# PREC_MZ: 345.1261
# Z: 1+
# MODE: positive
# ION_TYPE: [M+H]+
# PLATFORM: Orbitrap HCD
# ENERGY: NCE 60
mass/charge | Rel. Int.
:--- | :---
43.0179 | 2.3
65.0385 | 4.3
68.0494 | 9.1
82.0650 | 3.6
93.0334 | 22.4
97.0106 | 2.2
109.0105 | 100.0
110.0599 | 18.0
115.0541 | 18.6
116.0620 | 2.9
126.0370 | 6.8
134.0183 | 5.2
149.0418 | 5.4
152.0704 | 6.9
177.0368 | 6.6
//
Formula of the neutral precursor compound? C18H20N2O3S. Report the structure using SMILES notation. Cc1noc(C)c1CCC(=O)NCC(c1ccsc1)c1ccco1.
